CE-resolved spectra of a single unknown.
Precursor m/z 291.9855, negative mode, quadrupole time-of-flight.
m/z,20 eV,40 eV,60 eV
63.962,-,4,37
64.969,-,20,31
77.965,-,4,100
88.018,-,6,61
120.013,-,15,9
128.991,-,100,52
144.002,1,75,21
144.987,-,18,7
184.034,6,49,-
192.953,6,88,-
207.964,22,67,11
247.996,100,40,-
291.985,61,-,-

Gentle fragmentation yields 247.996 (C9H8ClFNO2S-) as the main ion, while stronger fragmentation makes 77.965 (NO2S-) the main ion.
Give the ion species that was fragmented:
[M-H]-
Annotated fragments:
247.996 C9H8ClFNO2S-; 207.964 C6H4ClFNO2S-; 192.953 C6H3ClFO2S-; 128.991 C6H3ClF-; 120.013 C3H6NO2S-; 77.965 NO2S-; 64.969 HO2S-; 63.962 O2S-
Which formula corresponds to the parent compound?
C10H9ClFNO4S
SMILES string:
O=C1CC(NS(=O)(=O)c2cc(F)cc(Cl)c2)CO1
Compound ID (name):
3-chloro-5-fluoro-N-[(3S)-5-oxooxolan-3-yl]benzene-1-sulfonamide
